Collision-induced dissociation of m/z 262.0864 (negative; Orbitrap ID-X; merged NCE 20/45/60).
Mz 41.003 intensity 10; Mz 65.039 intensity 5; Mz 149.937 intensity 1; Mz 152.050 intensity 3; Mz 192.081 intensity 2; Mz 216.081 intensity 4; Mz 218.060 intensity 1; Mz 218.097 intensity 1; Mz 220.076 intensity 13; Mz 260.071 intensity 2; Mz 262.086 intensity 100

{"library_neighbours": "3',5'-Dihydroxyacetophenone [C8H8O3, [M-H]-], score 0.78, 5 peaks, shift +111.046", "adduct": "[M-H]-", "neutral_mass": "263.0946", "candidate_formulas": "C12H13F4NO (+1.3 ppm), C7H11F2N7O2 (-2.1 ppm), C17H13NO2 (-3.6 ppm), C8H15FN5O2P (-4.0 ppm), C11H18ClNO4 (+4.7 ppm); 12 CHNOPSFCl formulas within 5 ppm", "formula": "C17H13NO2", "fragments": "216.081 C16H10N-, 152.050 C11H6N-, 65.039 C5H5-", "groups": "phenol; benzene ring; pyridine", "name": "RV01", "smiles": "Oc1cc(O)cc(C=Cc2ccnc3ccccc23)c1"}
